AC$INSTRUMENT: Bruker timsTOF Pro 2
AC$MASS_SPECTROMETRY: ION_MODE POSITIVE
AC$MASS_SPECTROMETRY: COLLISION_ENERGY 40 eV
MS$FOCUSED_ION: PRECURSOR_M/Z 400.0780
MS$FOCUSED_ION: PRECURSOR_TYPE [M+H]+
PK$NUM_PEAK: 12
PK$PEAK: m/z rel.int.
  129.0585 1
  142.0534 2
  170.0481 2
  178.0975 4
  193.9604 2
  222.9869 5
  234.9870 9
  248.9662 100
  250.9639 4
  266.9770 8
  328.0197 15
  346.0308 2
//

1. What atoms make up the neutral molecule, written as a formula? C18H18BrN5O
2. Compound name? 1-(4-bromophenyl)-N-[1-(cyclopropylmethyl)-4-methyl-1H-pyrazol-5-yl]-1H-imidazole-4-carboxamide
3. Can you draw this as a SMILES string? Cc1cnn(CC2CC2)c1NC(=O)c1cn(-c2ccc(Br)cc2)cn1
